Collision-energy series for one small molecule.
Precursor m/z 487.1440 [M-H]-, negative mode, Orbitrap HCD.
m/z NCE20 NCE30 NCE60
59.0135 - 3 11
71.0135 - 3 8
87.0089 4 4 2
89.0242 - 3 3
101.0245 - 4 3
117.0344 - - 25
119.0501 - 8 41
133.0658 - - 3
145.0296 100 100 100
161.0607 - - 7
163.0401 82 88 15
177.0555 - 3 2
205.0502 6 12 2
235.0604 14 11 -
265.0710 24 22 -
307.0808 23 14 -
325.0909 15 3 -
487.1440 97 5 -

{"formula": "C21H28O13", "smiles": "O=C(C=Cc1ccc(O)cc1)OCC1OC(OC2(CO)OC(CO)C(O)C2O)C(O)C(O)C1O"}
